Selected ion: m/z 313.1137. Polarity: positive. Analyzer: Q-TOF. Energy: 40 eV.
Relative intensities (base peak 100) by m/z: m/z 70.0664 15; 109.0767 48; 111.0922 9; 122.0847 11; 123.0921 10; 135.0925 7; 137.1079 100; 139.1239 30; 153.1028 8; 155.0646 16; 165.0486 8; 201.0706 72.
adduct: [M+H]+
formula: C13H17FN4O2S
smiles: CCc1nn(C)c(CC)c1S(=O)(=O)Nc1ncccc1F
name: 3,5-diethyl-N-(3-fluoropyridin-2-yl)-1-methyl-1H-pyrazole-4-sulfonamide
